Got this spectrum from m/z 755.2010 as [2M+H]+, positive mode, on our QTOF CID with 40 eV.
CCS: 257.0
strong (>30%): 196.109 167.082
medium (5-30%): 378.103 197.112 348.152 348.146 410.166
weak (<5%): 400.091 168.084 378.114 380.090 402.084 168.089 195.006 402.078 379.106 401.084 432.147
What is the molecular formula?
C18H20ClN3O2S
Identify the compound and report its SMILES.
Cc1c(CNC(=O)N2CCC3(CNC(=O)C3)C2)sc2ccc(Cl)cc12
